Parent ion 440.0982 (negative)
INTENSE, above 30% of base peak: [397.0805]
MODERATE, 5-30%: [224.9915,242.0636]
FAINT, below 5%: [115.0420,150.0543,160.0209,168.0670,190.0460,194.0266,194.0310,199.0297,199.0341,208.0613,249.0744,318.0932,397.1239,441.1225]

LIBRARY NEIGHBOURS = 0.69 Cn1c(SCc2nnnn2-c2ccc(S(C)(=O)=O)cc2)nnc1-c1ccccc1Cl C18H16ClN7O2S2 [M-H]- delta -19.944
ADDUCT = [M-H]-
FORMULA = C19H19N7O2S2
RDBE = 14
SMILES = Cc1ccccc1-c1nnc(SCc2nnnn2-c2ccc(S(C)(=O)=O)cc2)n1C
INSTRUMENT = Bruker timsTOF Pro 2
COLLISION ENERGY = 20/40/60 eV combined
CCS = 200.8
